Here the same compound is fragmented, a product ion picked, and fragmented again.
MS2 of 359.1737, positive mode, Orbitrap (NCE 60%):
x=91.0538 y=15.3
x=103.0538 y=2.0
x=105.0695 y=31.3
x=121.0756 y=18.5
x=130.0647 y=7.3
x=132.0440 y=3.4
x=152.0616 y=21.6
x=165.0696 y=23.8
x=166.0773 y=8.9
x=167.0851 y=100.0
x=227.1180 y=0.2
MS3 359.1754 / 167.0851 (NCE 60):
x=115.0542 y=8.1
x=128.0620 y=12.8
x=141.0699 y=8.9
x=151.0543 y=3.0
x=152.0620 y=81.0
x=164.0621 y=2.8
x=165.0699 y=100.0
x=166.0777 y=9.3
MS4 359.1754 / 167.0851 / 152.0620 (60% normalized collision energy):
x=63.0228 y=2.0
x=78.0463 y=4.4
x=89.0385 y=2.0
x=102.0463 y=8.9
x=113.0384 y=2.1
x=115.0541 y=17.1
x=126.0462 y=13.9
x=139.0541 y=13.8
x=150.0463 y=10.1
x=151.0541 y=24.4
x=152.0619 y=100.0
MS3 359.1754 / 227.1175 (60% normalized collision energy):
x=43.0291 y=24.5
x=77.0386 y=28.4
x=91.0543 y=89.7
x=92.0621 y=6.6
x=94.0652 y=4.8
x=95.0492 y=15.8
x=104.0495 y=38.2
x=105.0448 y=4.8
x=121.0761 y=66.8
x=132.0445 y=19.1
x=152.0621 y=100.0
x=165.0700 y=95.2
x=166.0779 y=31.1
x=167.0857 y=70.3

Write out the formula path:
C23H23N2O2+, minus C10H12N2O2 gives C13H11+, minus CH3 gives C12H8+
C23H23N2O2+, minus C9H8O gives C14H15N2O+
adduct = [M+H]+
formula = C23H22N2O2
smiles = O=C(CCc1ccccc1)NNC(=O)C(c1ccccc1)c1ccccc1
